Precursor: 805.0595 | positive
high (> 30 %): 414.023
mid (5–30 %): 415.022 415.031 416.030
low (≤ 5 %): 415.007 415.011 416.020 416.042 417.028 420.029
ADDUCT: [2M+Na]+
FORMULA: C15H12F3NO6S
INSTRUMENT: Bruker timsTOF Pro 2
COLLISION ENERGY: 20 eV
CCS: 256.7
